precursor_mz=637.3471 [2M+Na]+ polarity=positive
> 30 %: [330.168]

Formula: C17H25NO4
Fragments: 330.168 C17H25NNaO4+
Instrument: Bruker timsTOF Pro 2
Collision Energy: 60 eV
Ccs: 263.0
